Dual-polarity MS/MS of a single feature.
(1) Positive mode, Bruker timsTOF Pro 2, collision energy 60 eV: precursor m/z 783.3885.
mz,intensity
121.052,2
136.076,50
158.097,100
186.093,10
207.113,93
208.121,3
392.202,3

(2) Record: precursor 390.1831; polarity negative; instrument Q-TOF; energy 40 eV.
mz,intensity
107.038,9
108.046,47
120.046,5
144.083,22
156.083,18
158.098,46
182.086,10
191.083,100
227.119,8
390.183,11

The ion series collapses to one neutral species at 391.1906 from 783.3885 as [2M+H]+; 391.1904 from 390.1831 as [M-H]-.
Formula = C23H25N3O3
Fragments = from the [2M+H]+ precursor, 207.113 C11H15N2O2+, 186.093 C12H12NO+, 158.097 C11H12N+, 136.076 C8H10NO+
Smiles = CCc1cccc2c(CC(=O)NC3CCN(c4ccccc4OC)C3=O)c[nH]c12
Name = 2-(7-ethyl-1H-indol-3-yl)-N-[1-(2-methoxyphenyl)-2-oxopyrrolidin-3-yl]acetamide
